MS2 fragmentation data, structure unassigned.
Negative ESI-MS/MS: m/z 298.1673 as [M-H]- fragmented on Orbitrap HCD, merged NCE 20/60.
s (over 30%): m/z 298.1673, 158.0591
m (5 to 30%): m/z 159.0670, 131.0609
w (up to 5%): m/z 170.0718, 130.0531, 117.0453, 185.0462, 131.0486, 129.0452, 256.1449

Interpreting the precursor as [M-H]- gives M = 298.1673 + 1.0073, i.e. 299.1746 Da.
8 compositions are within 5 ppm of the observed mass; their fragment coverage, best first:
C16H21N5O -0.1 ppm, 100%
C11H21F4N5 +4.2 ppm, 65%
C13H22FN5O2 -3.9 ppm, 15%
C8H23ClFN9 -1.1 ppm, 5%
Note: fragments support C16H21N5O best. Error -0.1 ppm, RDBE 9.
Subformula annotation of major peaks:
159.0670 C8H7N4-, loss of C8H13NO
158.0591 C8H6N4-, loss of C8H14NO
Which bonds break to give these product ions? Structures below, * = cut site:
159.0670 *Nc1ccc(-c2ncn[nH]2)cc1
158.0591 *Nc1ccc(-c2ncn[nH]2)cc1
Output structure O=C(CCC1CCNCC1)Nc1ccc(-c2ncn[nH]2)cc1, formula C16H21N5O.
